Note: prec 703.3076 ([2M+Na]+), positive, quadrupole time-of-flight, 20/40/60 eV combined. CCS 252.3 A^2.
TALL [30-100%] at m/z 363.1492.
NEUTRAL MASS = 340.1587
FORMULA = C20H21FN2O2
